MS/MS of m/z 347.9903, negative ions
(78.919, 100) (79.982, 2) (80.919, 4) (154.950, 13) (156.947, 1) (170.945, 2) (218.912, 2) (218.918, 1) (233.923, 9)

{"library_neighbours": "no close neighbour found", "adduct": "[M-H]-", "neutral_mass": "348.9983", "formula": "C12H16BrNO4S", "groups": "carboxylic acid, sulfonamide, benzene ring, aryl bromide", "smiles": "CCC(C)C(NS(=O)(=O)c1ccc(Br)cc1)C(=O)O", "instrument": "Bruker timsTOF Pro 2", "collision_energy": "60 eV", "ccs": "168.6"}
